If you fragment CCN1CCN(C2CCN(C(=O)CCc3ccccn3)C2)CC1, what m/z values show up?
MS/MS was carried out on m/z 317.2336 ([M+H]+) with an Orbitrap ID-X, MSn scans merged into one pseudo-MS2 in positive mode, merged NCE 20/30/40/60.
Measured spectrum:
134.060 [100] "C8H8NO+"
106.065 [68] "C7H8N+"
96.044 [27] "C5H6NO+"
78.034 [21] "C5H4N+"
51.023 [9] "C4H3+"
317.234 [3] "C18H29N4O+"
